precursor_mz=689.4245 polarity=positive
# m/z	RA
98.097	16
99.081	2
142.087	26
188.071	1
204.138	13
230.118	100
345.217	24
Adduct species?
[2M+H]+
Suggest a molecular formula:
C20H28N2O3
Total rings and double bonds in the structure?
8
2D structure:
c1cc(OC)cc2c(C(=O)N3CCC(C)C(O)C3)c(C)n(CCC)c12
MS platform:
Bruker timsTOF Pro 2
Energy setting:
60 eV
CCS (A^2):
255.3
